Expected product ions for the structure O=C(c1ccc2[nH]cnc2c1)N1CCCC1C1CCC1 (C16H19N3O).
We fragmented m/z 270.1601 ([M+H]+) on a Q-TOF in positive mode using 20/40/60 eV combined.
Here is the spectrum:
90.034 12 C6H4N+
117.045 44 C7H5N2+
119.061 5 C7H7N2+
145.041 100 C8H5N2O+
270.161 81 C16H20N3O+
Ion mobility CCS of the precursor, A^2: 165.2
